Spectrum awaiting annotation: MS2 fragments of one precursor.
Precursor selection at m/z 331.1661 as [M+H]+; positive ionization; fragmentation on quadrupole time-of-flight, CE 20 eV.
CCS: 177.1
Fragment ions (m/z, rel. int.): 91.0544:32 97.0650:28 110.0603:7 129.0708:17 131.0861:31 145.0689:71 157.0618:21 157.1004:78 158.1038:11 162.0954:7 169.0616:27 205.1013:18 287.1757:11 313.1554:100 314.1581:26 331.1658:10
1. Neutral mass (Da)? 330.1580
2. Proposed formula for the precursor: C18H23N2O4+
3. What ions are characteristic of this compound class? 91.0544 = benzyl/tropylium
4. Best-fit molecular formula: C18H22N2O4
5. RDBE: 9
6. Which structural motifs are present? amide, alcohol, methoxy, benzene ring, pyrrolidine
7. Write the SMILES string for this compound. COCc1cc(C(=O)N2CCCC2(CO)Cc2ccccc2)no1
